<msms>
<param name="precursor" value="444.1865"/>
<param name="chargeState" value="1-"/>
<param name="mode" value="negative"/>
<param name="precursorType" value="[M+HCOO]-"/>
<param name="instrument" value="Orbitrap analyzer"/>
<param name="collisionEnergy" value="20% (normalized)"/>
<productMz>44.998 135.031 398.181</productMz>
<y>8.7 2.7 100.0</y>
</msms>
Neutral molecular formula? C18H24F3N5O2. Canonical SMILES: O=C(Nc1cn(CC(F)(F)F)nc1C1CC1)N1CCC(N2CCCC2=O)CC1.
